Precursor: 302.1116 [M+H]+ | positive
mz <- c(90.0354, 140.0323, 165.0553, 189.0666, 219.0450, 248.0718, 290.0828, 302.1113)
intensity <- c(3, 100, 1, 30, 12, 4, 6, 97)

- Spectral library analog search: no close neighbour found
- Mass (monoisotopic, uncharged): 301.1038
- Molecular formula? C13H14F3N3O2
- How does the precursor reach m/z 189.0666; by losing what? C3H6F3N
- Unsaturation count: 7
- Substructures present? amide; benzene ring; imidazole; trifluoromethyl
- SMILES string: CCn1c(=O)[nH]c2cc(C(=O)N(C)CC(F)(F)F)ccc21
- Which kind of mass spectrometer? Bruker timsTOF Pro 2
- CE: 20 eV
- Collision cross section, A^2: 165.1
